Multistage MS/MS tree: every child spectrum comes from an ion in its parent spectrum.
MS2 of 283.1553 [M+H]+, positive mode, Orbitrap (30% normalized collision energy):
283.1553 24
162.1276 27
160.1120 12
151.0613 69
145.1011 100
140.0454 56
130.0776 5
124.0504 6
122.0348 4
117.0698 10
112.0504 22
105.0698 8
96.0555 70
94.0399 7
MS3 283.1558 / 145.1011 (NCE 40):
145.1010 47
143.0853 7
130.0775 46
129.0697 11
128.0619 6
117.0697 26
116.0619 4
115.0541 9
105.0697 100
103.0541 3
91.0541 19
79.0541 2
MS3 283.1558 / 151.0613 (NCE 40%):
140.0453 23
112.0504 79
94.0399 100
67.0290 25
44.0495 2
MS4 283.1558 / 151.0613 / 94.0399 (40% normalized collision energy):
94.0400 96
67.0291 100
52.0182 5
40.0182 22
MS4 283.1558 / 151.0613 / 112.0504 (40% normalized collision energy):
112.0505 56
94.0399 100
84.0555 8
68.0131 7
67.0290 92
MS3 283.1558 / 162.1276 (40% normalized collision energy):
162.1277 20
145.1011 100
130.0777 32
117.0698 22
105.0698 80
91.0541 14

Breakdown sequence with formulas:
C16H19N4O+, minus C5H6N4O gives C11H13+
C16H19N4O+, minus C10H12 gives C6H7N4O+, minus C2H3NO gives C4H4N3+
C16H19N4O+, minus C10H12 gives C6H7N4O+, minus C2HN gives C4H6N3O+
C16H19N4O+, minus C5H3N3O gives C11H16N+
1. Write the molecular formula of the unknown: C16H18N4O
2. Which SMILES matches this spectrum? Cc1ccccc1C1CCN(C(=O)c2nccnc2N)C1
